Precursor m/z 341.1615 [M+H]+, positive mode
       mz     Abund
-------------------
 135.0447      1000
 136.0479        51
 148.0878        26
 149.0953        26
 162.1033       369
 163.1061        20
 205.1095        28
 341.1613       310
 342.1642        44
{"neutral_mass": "340.1535", "candidate_formulas": "C18H20N4O3 (+2.0 ppm), C16H22F2N4S (+2.6 ppm), C14H24F3N2O2P (+4.3 ppm), C16H30Cl2O3 (-8.8 ppm), C14H16N10O (+9.9 ppm); 50 CHNOPSFCl formulas within 10 ppm", "formula": "C18H20N4O3", "rdbe": "11", "smiles": "Cc1ncc2c(n1)CN(CC(=O)NCc1ccc3c(c1)OCO3)CC2", "name": "N-[(1,3-dioxaindan-5-yl)methyl]-2-{2-methyl-5H,6H,7H,8H-pyrido[3,4-d]pyrimidin-7-yl}acetamide", "instrument": "Bruker timsTOF Pro 2", "collision_energy": "20 eV", "ccs": "190.4"}
